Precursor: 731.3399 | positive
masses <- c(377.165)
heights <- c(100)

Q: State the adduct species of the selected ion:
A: [2M+Na]+
Q: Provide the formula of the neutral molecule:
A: C18H24F2N2O3
Q: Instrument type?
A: Bruker timsTOF Pro 2
Q: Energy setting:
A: 20 eV
Q: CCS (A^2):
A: 264.4
